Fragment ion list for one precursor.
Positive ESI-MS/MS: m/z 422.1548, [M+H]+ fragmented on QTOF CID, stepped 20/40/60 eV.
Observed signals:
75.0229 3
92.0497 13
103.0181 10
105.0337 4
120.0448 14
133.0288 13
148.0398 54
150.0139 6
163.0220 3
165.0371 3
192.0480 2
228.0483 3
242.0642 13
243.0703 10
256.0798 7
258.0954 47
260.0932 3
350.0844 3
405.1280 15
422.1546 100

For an [M+H]+ ion, the uncharged species has mass 422.1548 - 1.0073 = 421.1475 Da.
Taking C23H23N3O3S from the 170 candidates at 10 ppm (+3.6 ppm error, RDBE 14).
Fragments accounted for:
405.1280 C23H21N2O3S+, loss of ammonia (H3N)
258.0954 C15H16NOS+, loss of C8H8N2O2
148.0398 C8H6NO2+, loss of C15H18N2OS
133.0288 C8H5O2+, loss of C15H19N3OS
120.0448 C7H6NO+, loss of C16H18N2O2S
Final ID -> c1cccc(OC)c1-c1csc(C2CCCN(C(=O)c3cccc(C(N)=O)c3)C2)n1 | C23H23N3O3S
